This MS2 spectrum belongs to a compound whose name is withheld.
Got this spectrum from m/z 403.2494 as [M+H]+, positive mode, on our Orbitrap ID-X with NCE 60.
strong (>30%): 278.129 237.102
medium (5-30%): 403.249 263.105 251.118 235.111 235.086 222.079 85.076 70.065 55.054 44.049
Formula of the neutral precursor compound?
C25H30N4O
Putative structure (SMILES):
COc1ccc(-c2nc(N3CCN(C4CCCCC4)CC3)c3ccccc3n2)cc1
